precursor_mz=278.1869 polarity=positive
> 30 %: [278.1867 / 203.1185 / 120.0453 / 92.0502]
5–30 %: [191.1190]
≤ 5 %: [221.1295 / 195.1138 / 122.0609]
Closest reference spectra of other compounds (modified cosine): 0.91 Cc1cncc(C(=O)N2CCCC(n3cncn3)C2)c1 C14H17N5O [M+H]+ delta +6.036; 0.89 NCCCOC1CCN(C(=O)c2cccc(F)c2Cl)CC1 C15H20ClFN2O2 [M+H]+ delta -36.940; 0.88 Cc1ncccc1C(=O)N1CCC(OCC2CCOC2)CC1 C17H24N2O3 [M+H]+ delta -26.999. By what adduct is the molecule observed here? [M+H]+. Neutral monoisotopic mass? 277.1790. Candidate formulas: C15H23N3O2 (+2.2 ppm), C13H28NO3P (-3.8 ppm), C14H28ClNO2 (-4.4 ppm); 7 CHNOPSFCl formulas within 10 ppm. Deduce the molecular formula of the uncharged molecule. C15H23N3O2. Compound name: 3-{[1-(2-methylpyridine-3-carbonyl)piperidin-4-yl]oxy}propan-1-amine. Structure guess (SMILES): Cc1ncccc1C(=O)N1CCC(OCCCN)CC1. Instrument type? Bruker timsTOF Pro 2. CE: stepped 20/40/60 eV. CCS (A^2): 165.7.
